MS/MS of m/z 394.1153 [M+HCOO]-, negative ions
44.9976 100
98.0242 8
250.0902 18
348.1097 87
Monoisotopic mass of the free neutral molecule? 349.1170
From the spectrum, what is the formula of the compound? C18H23NO2S2
Which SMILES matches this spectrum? CC(O)(CNC(=O)C1(c2cccs2)CCCC1)Cc1ccsc1
Instrument: Orbitrap ID-X
Energy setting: NCE 15/20/60 merged
